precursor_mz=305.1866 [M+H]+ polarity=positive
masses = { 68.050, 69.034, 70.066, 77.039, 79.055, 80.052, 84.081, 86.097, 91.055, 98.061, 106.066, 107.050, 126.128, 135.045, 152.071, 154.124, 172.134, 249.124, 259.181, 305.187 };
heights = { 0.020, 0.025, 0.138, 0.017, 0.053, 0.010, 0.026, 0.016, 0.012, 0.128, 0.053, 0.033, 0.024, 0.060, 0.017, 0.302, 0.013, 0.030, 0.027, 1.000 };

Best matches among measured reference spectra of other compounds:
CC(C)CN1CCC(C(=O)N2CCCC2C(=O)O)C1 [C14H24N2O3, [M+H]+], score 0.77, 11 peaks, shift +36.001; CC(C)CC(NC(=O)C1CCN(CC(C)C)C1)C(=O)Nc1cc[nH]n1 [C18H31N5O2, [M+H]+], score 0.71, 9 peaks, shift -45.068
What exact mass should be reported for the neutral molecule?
304.1787
Candidate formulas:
C17H24N2O3 (+2.1 ppm), C15H29O4P (-3.4 ppm), C17H27ClF2 (+7.9 ppm); 15 CHNOPSFCl formulas within 10 ppm
What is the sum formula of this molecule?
C17H24N2O3
Main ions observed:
154.124 C9H16NO+, 98.061 C5H8NO+, 70.066 C4H8N+
Notable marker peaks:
70.066 = pyrrolinium (proline/pyrrolidine immonium)
Structure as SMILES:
CC(C)CN1CCC(C(=O)NC(C(=O)O)c2ccccc2)C1
MS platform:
Bruker timsTOF Pro 2
Energy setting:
stepped 20/40/60 eV
CCS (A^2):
177.7
